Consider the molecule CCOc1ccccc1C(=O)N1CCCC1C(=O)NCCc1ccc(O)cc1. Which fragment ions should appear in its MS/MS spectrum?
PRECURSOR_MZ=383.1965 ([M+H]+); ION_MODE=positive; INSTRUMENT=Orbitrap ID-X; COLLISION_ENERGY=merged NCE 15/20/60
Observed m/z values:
TALL, above 30% of base peak | 121.0280 121.0644 149.0596 218.1177 246.1125
MEDIUM, 5-30% | 93.0695 103.0538 131.0487
SHORT, below 5% | 55.0176 65.0383 91.0539 383.1952
